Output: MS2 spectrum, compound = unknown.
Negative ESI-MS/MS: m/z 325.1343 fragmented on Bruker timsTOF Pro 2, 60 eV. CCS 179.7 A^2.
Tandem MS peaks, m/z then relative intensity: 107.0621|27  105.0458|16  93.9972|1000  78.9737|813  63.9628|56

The [M-H]- assignment implies a neutral mass of 325.1343 + 1.0073 = 326.1416 Da.
Accurate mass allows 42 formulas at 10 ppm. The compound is C14H22N4O3S (+1.0 ppm, 6 rings plus double bonds).
How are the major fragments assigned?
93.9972 CH4NO2S-, loss of C13H17N3O
78.9737 HNO2S-, loss of C14H20N3O
63.9628 O2S-, loss of C14H21N4O
Fragment-to-structure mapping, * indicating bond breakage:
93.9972 *NS(C)(=O)=O
78.9737 *NS(*)(=O)=O
This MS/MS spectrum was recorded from CS(=O)(=O)NCC1CCCCN1C(=O)c1n[nH]c2c1CCC2, which has the formula C14H22N4O3S.
